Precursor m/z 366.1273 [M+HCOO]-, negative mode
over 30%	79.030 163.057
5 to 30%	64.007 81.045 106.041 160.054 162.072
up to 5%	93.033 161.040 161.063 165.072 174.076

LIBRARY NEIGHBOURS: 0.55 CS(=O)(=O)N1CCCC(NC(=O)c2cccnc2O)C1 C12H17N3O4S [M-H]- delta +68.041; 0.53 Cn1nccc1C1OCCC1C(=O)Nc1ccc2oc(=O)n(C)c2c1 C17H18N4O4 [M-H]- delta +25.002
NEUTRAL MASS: 321.1289
FORMULA: C16H17F2N3O2
FRAGMENTS: 163.057 C10H8FO-, 162.072 C10H9FN-, 79.030 C4H3N2-
SMILES: Cn1cc(C(=O)NC2(c3ccc(F)cc3F)CCOCC2)cn1
INSTRUMENT: Bruker timsTOF Pro 2
COLLISION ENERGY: 60 eV
CCS: 181.3
